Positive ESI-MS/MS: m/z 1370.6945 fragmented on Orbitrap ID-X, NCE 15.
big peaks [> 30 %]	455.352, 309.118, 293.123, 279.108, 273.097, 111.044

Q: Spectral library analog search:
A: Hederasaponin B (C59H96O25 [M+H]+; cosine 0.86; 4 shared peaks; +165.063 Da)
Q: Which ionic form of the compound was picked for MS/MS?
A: [M+NH4]+
Q: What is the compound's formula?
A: C64H104O30
Q: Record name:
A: Helianthoside 2
Q: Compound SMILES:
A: CC1OC(OC2C(OC3CCC4(C)C(CCC5(C)C4CC=C4C6CC(C)(C)CCC6(C(=O)OC6OCC(O)C(O)C6OC6OC(C)C(OC7OC(CO)C(O)C(O)C7O)C(O)C6O)C(O)CC45C)C3(C)C)OC(CO)C(OC3OCC(O)C(O)C3O)C2O)C(O)C(O)C1O
